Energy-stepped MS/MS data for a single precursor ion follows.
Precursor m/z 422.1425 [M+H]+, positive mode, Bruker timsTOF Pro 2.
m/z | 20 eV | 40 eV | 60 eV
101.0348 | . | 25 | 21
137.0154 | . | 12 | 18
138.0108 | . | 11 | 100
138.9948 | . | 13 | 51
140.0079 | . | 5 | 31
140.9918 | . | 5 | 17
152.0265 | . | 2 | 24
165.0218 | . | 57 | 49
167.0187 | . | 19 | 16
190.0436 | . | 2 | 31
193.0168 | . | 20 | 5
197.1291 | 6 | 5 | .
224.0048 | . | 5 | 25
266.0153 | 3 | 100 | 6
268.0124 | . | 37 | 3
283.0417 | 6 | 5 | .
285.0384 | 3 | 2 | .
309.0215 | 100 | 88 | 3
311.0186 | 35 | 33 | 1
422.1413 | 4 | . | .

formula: C19H24ClN5O2S
smiles: CC1CCCCC1NC(=O)NC(=O)CSc1nnc(-c2ccccc2Cl)n1C
